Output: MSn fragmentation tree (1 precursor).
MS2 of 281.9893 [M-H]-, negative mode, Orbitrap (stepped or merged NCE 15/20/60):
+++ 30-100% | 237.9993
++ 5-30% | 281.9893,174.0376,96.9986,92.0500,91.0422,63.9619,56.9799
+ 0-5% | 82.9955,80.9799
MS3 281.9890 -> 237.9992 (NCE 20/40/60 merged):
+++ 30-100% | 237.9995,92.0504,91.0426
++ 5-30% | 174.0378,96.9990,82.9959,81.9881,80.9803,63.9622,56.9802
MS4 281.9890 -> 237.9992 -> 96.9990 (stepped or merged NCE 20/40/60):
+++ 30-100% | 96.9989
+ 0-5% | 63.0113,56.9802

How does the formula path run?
C11H8NO4S2- -(CO2)-> C10H8NO2S2-
Q: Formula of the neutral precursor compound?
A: C11H9NO4S2
Q: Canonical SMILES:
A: O=C(O)c1cc(S(=O)(=O)Nc2ccccc2)cs1
